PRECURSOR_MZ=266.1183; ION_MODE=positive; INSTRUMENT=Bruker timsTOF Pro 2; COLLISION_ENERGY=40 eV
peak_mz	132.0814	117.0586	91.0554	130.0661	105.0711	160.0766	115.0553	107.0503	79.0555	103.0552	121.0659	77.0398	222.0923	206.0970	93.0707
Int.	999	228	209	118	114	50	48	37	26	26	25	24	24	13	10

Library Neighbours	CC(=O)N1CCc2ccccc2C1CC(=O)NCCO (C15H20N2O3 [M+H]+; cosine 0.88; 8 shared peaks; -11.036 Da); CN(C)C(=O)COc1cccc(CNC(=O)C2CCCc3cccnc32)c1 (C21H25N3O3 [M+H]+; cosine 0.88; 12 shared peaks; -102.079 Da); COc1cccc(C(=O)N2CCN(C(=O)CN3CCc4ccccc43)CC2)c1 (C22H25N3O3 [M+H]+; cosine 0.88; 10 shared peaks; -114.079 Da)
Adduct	[M+H-CH3OH]+
Candidate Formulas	C18H19NO3 (+2.5 ppm), C8H20FN7O2S (-3.6 ppm), C10H23N3O5S (+4.7 ppm), C13H17F2N5O (-9.7 ppm), C12H24ClNO5 (+9.9 ppm); 26 CHNOPSFCl formulas within 10 ppm
Formula	C18H19NO3
Fragments	132.0814 C9H10N+, 130.0661 C9H8N+, 117.0586 C8H7N+, 105.0711 C8H9+, 91.0554 C7H7+
Rdbe	10
Smiles	COCc1ccccc1OCC(=O)N1CCc2ccccc21
